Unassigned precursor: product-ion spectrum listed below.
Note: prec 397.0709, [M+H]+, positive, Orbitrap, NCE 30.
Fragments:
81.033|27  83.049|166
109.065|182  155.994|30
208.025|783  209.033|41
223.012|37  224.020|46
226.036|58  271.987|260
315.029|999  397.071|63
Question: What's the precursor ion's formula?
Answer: C17H21N2O3S3+
Question: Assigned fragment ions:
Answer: 315.029 C12H15N2O2S3+, 271.987 C10H10NO2S3+, 226.036 C10H12NOS2+, 224.020 C10H10NOS2+, 208.025 C10H10NS2+, 155.994 C6H6NS2+, 109.065 C7H9O+, 83.049 C5H7O+
Question: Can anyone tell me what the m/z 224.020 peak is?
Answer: C10H10NOS2+
Question: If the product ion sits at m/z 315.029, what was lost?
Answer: C5H6O
Question: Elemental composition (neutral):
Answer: C17H20N2O3S3
Question: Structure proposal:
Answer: Cc1nc(-c2cc(S(=O)(=O)NC(C)Cc3ccco3)c(C)s2)sc1C
Question: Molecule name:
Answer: 5-(4,5-dimethyl-1,3-thiazol-2-yl)-N-[1-(furan-2-yl)propan-2-yl]-2-methylthiophene-3-sulfonamide
